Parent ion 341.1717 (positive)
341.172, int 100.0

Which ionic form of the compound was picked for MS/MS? [M+H]+
Predicted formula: C17H20N6O2
Which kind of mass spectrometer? Orbitrap ID-X
Collision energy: 20% (normalized)
